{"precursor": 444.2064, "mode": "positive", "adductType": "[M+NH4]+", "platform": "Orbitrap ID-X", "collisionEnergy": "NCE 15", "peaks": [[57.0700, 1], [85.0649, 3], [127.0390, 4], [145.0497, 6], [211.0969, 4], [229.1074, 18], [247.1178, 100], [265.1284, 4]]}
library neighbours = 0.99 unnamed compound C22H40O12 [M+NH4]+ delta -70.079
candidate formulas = C16H31ClF4N2O2S (-1.2 ppm), C19H30ClF3N2OS (+1.5 ppm), C17H30O12 (-2.7 ppm); 83 CHNOPSFCl formulas within 5 ppm
formula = C17H30O12
rdbe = 3
